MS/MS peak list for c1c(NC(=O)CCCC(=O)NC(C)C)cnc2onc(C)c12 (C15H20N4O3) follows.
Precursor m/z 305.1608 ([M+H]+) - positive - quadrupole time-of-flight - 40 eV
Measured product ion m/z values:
[86.060,100] <C4H8NO+>
[96.045,6] <C5H6NO+>
[109.040,3] <C5H5N2O+>
[114.056,37] <C5H8NO2+>
[120.056,2] <C6H6N3+>
[121.040,8] <C6H5N2O+>
[128.108,53] <C7H14NO+>
[148.052,72] <C7H6N3O+>
[150.067,15] <C7H8N3O+>
[156.102,6] <C8H14NO2+>
[176.047,40] <C8H6N3O2+>
[186.068,4] <C10H8N3O+>
[218.093,49] <C11H12N3O2+>
[246.088,3] <C12H12N3O3+>
Ion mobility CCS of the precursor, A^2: 182.0
